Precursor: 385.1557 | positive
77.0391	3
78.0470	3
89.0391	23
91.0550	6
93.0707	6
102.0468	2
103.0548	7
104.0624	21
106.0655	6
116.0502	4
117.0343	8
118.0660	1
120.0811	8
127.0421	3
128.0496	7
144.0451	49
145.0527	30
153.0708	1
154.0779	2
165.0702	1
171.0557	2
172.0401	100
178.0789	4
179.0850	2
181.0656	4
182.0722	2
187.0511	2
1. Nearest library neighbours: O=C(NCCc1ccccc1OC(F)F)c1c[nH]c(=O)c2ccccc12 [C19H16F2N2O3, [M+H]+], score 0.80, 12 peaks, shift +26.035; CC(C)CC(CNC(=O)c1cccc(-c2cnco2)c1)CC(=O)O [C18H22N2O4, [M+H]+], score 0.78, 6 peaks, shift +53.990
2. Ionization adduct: [M+H]+
3. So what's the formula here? C24H20N2O3
4. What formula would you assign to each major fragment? 172.0401 C10H6NO2+, 145.0527 C9H7NO+, 144.0451 C9H6NO+
5. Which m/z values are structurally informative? 91.0550 = benzyl/tropylium
6. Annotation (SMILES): O=C(NCc1ccc(COc2ccccc2)cc1)c1c[nH]c(=O)c2ccccc12
7. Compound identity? 1-oxo-N-{[4-(phenoxymethyl)phenyl]methyl}-1,2-dihydroisoquinoline-4-carboxamide
8. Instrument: Bruker timsTOF Pro 2
9. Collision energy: 60 eV
10. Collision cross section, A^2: 179.1
